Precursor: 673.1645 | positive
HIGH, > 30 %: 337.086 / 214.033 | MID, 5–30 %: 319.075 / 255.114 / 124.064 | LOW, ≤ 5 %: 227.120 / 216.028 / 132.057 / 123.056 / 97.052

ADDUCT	[2M+H]+
FORMULA	C15H16N2O5S
PRECURSOR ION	C30H33N4O10S2+
FRAGMENTS	319.075 C15H15N2O4S+, 124.064 C6H8N2O+
RDBE	9
GROUPS	carboxylic acid, sulfonamide, benzene ring, pyridine
NAME	2,4-dimethyl-5-[(1-methyl-6-oxo-1,6-dihydropyridin-3-yl)sulfamoyl]benzoic acid
SMILES	Cc1cc(C)c(S(=O)(=O)Nc2ccc(=O)n(C)c2)cc1C(=O)O
INSTRUMENT	Bruker timsTOF Pro 2
COLLISION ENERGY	60 eV
CCS	242.6
